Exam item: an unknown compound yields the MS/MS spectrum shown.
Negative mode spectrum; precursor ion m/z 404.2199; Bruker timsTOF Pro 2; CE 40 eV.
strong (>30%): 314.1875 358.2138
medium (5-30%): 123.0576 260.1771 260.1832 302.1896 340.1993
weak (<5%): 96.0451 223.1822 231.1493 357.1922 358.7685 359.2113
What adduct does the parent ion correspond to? [M+HCOO]-. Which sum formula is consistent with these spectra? C20H29N3O3. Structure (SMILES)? Cc1cc[nH]c1C(=O)N1CCC2(CC1)CC(C)N(C(=O)C1CC(O)C1)C2. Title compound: (1s,3s)-3-[3-methyl-8-(3-methyl-1H-pyrrole-2-carbonyl)-2,8-diazaspiro[4.5]decane-2-carbonyl]cyclobutan-1-ol.
